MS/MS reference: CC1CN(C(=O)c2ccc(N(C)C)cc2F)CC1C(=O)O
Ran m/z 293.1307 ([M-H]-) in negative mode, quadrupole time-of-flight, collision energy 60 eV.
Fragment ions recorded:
118.0661	100
75.0248	26
138.0724	14
135.0925	9
88.0198	6
133.0769	4
119.0609	3
122.0393	3
CCS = 179.7
